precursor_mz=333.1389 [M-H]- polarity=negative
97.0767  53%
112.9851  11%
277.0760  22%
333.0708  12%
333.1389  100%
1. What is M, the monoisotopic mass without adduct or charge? 334.1463
2. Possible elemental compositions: C16H22N4O2S (-0.5 ppm), C11H25F2N2O5P (-2.2 ppm), C9H19FN10OS (+4.1 ppm); 26 CHNOPSFCl formulas within 5 ppm
3. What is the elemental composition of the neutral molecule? C16H22N4O2S
4. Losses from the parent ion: C4H8 (butene) to 277.0760
5. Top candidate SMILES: CCCCn1c(CNC(=O)c2ccc(OC)cc2)nnc1SC
6. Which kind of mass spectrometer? Orbitrap ID-X
7. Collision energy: NCE 20%
